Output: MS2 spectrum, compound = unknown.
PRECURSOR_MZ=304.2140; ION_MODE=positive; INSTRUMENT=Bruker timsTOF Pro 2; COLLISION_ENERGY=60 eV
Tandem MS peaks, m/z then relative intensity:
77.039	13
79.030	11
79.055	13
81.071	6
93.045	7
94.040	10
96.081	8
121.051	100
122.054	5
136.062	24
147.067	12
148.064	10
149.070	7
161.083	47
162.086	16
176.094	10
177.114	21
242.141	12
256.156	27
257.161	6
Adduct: [M+H]+
Computed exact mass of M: 303.2059
Assign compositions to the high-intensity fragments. 256.156 C14H18N5+; 177.114 C9H13N4+; 161.083 C8H9N4+; 136.062 C5H6N5+; 121.051 C5H5N4+
What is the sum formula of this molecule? C16H25N5O
Structure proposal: COC1(CNc2ccc3nnc(C(C)(C)C)n3n2)CCCC1
